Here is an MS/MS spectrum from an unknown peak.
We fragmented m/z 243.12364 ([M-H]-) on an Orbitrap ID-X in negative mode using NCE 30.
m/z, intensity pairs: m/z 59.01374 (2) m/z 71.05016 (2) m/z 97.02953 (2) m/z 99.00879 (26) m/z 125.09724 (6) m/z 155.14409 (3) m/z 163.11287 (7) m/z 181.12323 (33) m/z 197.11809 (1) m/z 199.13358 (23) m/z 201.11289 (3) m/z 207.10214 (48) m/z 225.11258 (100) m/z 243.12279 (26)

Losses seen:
H2O (water) to 225.11258; H4O2 (two waters) to 207.10214; CO2 (carbon dioxide) to 199.13358
What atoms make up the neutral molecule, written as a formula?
C12H20O5
In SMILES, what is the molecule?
O=C(O)CCCCCCCC(=O)CCC(=O)O
Assigned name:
4-Oxododecanedioic acid
Known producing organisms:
Fusarium fujikuroi
